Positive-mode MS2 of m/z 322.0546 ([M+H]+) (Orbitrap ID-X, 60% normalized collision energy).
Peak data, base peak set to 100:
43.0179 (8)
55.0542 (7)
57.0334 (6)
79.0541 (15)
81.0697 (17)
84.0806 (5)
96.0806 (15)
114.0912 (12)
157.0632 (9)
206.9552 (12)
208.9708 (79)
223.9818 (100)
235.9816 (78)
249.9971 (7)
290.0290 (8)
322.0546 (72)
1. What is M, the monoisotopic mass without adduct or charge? 321.0477
2. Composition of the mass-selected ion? C14H17BrN3O+
3. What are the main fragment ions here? 235.9816 C9H7BrN3+, 223.9818 C8H7BrN3+, 208.9708 C8H6BrN2+, 81.0697 C6H9+, 79.0541 C6H7+
4. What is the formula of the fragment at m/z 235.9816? C9H7BrN3+
5. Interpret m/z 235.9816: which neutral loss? C5H10O
6. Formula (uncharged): C14H16BrN3O
7. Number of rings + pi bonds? 8
8. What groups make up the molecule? alcohol; aniline nitrogen; benzene ring; piperidine; pyrimidine; aryl bromide
9. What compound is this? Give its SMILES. OCC1CCCN(c2ncnc3ccc(Br)cc23)C1
